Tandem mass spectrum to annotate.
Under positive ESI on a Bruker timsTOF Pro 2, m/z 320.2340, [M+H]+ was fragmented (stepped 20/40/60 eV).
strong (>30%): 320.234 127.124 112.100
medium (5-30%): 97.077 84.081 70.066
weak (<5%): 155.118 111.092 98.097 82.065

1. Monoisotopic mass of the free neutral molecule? 319.2260
2. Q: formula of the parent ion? C18H30N3O2+
3. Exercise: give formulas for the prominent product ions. 127.124 C7H15N2+, 112.100 C6H12N2+, 97.077 C5H9N2+, 84.081 C5H10N+, 70.066 C4H8N+
4. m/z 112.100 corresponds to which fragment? C6H12N2+
5. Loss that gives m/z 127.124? C11H15NO2
6. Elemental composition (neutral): C18H29N3O2
7. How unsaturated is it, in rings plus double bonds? 6
8. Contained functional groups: amide; tertiary amine; benzene ring; piperazine
9. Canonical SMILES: Cc1cccc(C)c1OCCNC(=O)CN1CCN(C)CC1C
